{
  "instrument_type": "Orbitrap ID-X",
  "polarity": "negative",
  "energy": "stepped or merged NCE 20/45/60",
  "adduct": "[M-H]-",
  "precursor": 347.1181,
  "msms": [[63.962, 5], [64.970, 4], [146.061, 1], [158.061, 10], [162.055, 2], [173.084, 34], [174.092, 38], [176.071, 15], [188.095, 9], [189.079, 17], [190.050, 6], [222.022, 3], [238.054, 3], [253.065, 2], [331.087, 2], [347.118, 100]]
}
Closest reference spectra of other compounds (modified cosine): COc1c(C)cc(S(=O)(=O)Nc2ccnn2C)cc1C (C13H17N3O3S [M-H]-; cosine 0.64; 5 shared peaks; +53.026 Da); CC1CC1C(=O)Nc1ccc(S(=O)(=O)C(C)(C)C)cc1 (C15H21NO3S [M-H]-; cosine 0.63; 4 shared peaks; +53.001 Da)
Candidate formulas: C16H20N4O3S (-0.7 ppm), C17H26Cl2O3 (-1.5 ppm), C11H23F3N4OS2 (-3.3 ppm); 43 CHNOPSFCl formulas within 5 ppm
Which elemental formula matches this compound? C16H20N4O3S
Fragment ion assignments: 238.054 C11H12NO3S-; 174.092 C11H12NO-; 64.970 HO2S-; 63.962 O2S-
What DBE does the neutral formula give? 9
Tentative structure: O=C1CC(C)(C)c2cc(S(=O)(=O)NCc3ccn(C)n3)ccc2N1
